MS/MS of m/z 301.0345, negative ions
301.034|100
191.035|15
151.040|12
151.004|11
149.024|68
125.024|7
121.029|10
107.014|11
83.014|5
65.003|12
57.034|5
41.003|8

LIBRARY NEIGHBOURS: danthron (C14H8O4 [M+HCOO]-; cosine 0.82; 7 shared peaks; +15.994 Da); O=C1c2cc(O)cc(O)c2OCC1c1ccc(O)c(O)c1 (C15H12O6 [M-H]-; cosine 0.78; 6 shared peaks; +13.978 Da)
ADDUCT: [M-H]-
CANDIDATE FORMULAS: C10H11ClN4O5 (-0.1 ppm), C10H19ClO4S2 (+1.5 ppm), C15H10O7 (-2.9 ppm), C11H12ClFN4OS (+4.4 ppm), C8H15O10P (+4.9 ppm); 33 CHNOPSFCl formulas within 5 ppm
FORMULA: C15H10O7
FRAGMENTS: 151.040 C8H7O3-; 151.004 C7H3O4-; 149.024 C8H5O3-; 125.024 C6H5O3-; 121.029 C7H5O2-; 107.014 C6H3O2-; 41.003 C2HO-
NP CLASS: Shikimates and Phenylpropanoids; Flavonoids
SMILES: O=C1C(=Cc2cc(O)c(O)c(O)c2)Oc2cc(O)cc(O)c21
NAME: Bracteatin
INSTRUMENT: Orbitrap ID-X, MSn scans merged into one pseudo-MS2
COLLISION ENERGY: NCE 20/40/45/60 merged
